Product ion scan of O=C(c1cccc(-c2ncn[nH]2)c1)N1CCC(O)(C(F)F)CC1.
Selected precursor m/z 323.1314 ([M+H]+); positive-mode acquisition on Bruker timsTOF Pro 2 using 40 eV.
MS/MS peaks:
117.045   5%, 144.056   54% <C8H6N3+>, 172.051   100%
